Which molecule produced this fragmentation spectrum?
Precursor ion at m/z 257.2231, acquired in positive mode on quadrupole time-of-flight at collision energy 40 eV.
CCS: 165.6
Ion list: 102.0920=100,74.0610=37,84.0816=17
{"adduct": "[M+H]+", "formula": "C14H28N2O2", "groups": "urea", "smiles": "CCCCC(CCC)NC(=O)N1CCCOCC1"}
